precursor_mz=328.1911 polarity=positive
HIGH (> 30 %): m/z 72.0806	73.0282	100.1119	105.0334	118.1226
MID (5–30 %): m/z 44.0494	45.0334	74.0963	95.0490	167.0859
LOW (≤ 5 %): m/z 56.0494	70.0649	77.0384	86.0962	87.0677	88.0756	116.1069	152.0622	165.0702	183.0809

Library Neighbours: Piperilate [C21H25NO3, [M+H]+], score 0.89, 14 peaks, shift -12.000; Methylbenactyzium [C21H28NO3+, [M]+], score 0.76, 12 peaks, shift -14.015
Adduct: [M+H]+
Candidate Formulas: C12H27ClFN5O2 (+0.3 ppm), C13H25N7OS (-0.9 ppm), C20H25NO3 (+1.2 ppm), C15H28F3NOS (-1.7 ppm), C10H26FN7O2S (-4.4 ppm); 14 CHNOPSFCl formulas within 5 ppm
Formula: C20H25NO3
Fragments: 118.1226 C6H16NO+, 105.0334 C7H5O+, 100.1119 C6H14N+, 73.0282 C3H5O2+, 72.0806 C4H10N+
Diagnostic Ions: 77.0384 = phenyl
Groups: ester, alcohol, tertiary amine, benzene ring
Smiles: CCN(CC)CCOC(=O)C(O)(c1ccccc1)c1ccccc1
Name: Benactyzine
Instrument: Orbitrap ID-X
Collision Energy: NCE 60%
